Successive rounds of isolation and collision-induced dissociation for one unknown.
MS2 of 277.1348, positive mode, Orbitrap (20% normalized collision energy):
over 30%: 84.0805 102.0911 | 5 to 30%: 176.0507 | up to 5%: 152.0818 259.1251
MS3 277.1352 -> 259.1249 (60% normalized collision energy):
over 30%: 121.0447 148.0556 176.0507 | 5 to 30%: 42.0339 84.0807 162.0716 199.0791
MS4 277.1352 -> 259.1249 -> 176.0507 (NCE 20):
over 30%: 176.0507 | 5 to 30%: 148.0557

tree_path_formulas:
C15H18FN2O2+ -(H2O)-> C15H16FN2O+ -(C5H9N)-> C10H7FNO+
1. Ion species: [M+H]+
2. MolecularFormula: C15H17FN2O2
3. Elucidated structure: Cc1cc(F)cc2[nH]c(C(=O)NC3(CCO)CC3)cc12
